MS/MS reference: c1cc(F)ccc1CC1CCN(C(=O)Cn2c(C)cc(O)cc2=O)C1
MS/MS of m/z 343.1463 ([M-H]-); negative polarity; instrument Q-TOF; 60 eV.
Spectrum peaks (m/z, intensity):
intense (30-100%): m/z 136.0407 [C7H6NO2-], 94.0302 [C5H4NO-]
moderate (5-30%): m/z 122.0243 [C6H4NO2-], 108.0455 [C6H6NO-], 96.0462, 95.0146, 92.0513
CCS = 178.8
